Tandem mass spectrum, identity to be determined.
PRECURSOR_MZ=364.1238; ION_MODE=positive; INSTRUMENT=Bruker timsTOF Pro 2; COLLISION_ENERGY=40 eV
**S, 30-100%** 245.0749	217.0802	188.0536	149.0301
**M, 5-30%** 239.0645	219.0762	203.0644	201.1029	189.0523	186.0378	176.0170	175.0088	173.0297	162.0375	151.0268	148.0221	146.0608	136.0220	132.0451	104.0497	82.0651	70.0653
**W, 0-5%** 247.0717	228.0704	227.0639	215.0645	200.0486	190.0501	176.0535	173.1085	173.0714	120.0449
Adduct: [M+H]+
Neutral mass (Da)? 363.1154
Ion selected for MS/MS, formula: C19H18N5OS+
Key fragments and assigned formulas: 245.0749 C13H13N2OS+; 217.0802 C12H13N2S+; 203.0644 C11H11N2S+; 188.0536 C11H10NS+; 149.0301 C8H7NS+
How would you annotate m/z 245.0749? C13H13N2OS+
What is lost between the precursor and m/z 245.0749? C6H5N3
Do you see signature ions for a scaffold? 70.0653 = pyrrolinium (proline/pyrrolidine immonium)
What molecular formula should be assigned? C19H17N5OS
Unsaturation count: 14
Predicted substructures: amide, benzene ring, pyrrolidine, thiazole
Can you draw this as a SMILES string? O=C(Cn1nnc2ccccc21)N1CCCC1c1nc2ccccc2s1
